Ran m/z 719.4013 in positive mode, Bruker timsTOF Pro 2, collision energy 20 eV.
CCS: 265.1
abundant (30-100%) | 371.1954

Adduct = [2M+Na]+
Neutral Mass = 348.2049
Formula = C19H28N2O4
